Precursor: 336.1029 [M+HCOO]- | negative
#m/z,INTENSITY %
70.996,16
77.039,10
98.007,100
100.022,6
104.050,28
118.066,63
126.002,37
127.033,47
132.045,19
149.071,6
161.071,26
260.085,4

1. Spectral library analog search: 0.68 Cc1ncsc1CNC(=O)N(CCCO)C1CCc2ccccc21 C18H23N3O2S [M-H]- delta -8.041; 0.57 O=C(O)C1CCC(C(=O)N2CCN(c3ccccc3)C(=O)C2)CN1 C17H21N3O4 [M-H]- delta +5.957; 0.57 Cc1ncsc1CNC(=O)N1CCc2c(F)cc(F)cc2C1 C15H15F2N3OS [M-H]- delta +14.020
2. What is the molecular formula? C14H17N3O2S
3. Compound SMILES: Cc1ncsc1CNC(=O)NC(CO)c1ccccc1
4. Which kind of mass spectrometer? Bruker timsTOF Pro 2
5. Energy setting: 40 eV
6. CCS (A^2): 180.4
